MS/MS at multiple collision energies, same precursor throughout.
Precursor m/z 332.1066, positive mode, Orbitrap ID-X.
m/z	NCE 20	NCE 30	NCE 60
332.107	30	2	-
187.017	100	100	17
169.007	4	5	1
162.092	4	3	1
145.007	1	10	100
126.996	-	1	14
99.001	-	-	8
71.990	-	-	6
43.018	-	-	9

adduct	[M+H]+
formula	C16H17N3O3S
smiles	COc1cccc2c1N(C(=O)c1csc(NC(C)=O)n1)CCC2
